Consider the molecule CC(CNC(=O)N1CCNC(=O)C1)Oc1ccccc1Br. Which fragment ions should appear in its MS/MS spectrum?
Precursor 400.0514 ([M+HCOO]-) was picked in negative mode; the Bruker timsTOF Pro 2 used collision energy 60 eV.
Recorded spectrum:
strong (>30%): 78.9197 [Br-] 170.9443 [C6H4BrO-]
medium (5-30%): 200.0347
Collision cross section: 186.5
